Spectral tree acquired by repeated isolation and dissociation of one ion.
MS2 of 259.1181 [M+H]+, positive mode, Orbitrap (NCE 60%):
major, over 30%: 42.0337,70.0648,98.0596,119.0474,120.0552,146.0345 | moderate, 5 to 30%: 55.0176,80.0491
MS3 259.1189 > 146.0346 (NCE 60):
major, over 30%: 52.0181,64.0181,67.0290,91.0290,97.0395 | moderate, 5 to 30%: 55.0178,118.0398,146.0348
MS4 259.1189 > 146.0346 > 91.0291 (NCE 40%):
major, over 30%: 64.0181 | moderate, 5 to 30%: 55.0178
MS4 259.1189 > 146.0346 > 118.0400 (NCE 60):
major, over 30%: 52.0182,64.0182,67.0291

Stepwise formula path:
C13H15N4O2+ -(C6H11NO)-> C7H4N3O+ -(C2HNO)-> C5H3N2+
C13H15N4O2+ -(C6H11NO)-> C7H4N3O+ -(CO)-> C6H4N3+
Q: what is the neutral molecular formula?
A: C13H14N4O2
Q: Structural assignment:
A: C1OCCN(C(=O)c2cnn3ccncc23)C12CC2
